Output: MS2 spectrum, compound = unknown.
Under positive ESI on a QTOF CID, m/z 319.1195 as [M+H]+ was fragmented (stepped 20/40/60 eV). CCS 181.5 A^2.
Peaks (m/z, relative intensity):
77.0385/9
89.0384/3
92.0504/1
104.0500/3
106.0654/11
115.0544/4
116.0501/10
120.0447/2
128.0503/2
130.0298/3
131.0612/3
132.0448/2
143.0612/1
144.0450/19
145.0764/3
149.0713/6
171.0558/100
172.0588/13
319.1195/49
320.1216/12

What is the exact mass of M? 318.1117
PRECURSOR_FORMULA: C18H15N4O2+
Determine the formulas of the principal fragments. 171.0558 C10H7N2O+; 144.0450 C9H6NO+; 116.0501 C8H6N+; 106.0654 C7H8N+; 77.0385 C6H5+
Fragment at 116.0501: C8H6N+
Loss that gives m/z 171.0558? C8H8N2O
Anything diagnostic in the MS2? 77.0385 = phenyl
Proposed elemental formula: C18H14N4O2
RDB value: 14
Substructure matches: amide, lactam, benzene ring, pyrazole
Name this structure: N-(3-oxo-2,3-dihydro-1H-isoindol-5-yl)-3-phenyl-1H-pyrazole-4-carboxamide
Elucidated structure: O=C1NCc2ccc(NC(=O)c3c[nH]nc3-c3ccccc3)cc21
